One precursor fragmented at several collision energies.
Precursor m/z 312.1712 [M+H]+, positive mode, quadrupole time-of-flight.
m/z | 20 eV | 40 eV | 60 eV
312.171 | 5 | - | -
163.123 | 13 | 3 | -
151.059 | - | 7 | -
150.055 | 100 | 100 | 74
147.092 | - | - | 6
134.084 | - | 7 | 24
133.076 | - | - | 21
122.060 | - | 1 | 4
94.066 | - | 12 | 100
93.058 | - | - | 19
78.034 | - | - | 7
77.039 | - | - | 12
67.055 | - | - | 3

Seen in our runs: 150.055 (C8H8NO2+) tops the low-energy scan, 94.066 (C6H8N+) tops the high-energy scan.
1. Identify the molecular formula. C18H21N3O2
2. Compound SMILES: CCN1CCN(C(=O)c2c(C)cc(C)[nH]c2=O)c2ccccc21
3. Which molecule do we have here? 3-(4-ethyl-1,2,3,4-tetrahydroquinoxaline-1-carbonyl)-4,6-dimethyl-1,2-dihydropyridin-2-one
